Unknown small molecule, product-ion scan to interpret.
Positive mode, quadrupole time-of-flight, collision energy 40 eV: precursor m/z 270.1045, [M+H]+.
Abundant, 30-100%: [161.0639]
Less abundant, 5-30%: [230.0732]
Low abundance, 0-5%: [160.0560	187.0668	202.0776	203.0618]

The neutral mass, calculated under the [M+H]+ assumption, is 270.1045 - 1.0073 = 269.0972 Da.
21 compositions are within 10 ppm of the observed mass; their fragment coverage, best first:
C9H20ClN3O2S +2.8 ppm, 100%
C15H12FN3O +2.9 ppm, 100%
C8H20N3O3PS +3.4 ppm, 100%
C8H9F2N9 +8.6 ppm, 100%
C10H15N5O2S +9.6 ppm, 100%
Although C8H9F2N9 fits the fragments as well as C15H12FN3O does, the formula is C15H12FN3O (+2.9 ppm, RDBE 11).
Diagnostic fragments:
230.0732 C12H9FN3O+, loss of C3H4
161.0639 C10H8FN+, loss of C5H5N2O
160.0560 C10H7FN+, loss of C5H6N2O
The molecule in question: 4-(3-cyclopropyl-1,2,4-oxadiazol-5-yl)-7-fluoro-2-methylquinoline (C15H12FN3O), SMILES c1(F)ccc2c(-c3nc(C4CC4)no3)cc(C)nc2c1.
